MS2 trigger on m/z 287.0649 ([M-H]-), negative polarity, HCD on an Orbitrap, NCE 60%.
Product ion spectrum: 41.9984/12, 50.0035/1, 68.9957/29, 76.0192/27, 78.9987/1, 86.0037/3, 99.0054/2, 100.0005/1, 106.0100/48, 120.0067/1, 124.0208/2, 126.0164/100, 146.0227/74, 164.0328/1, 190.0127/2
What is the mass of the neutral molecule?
288.0722
Which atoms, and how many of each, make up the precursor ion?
C12H10F3N2O3-
Peak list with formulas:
146.0227 C6H3F3N-, 126.0164 C6H2F2N-, 106.0100 C6HFN-, 86.0037 C6N-, 76.0192 C5H2N-, 68.9957 CF3-, 41.9984 CNO-
What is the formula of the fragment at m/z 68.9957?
CF3-
The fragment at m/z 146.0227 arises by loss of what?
C6H7NO3
Diagnostic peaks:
41.9984 = cyanate
Chemical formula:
C12H11F3N2O3
How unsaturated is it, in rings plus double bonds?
7
Substructure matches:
carboxylic acid, amide, pyridine, pyrrolidine, trifluoromethyl
Suggested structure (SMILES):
O=C(O)C1CCN(C(=O)c2ccc(C(F)(F)F)cn2)C1
